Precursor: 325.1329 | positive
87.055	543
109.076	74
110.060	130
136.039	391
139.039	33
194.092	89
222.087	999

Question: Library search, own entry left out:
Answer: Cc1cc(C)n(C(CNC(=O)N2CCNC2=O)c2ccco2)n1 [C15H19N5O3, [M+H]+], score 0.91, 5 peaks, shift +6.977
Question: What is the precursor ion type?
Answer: [M+H]+
Question: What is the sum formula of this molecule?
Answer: C14H20N4O3S
Question: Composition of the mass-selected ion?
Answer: C14H21N4O3S+
Question: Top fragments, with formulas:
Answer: 222.087 C10H12N3O3+; 194.092 C9H12N3O2+; 136.039 C7H6NO2+; 110.060 C6H8NO+; 109.076 C6H9N2+; 87.055 C3H7N2O+
Question: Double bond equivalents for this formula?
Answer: 7
Question: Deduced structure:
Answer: O=C1NCCN1C(=O)NCC(c1ccco1)N1CCSCC1
Question: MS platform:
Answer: Orbitrap ID-X
Question: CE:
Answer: 30% (normalized)
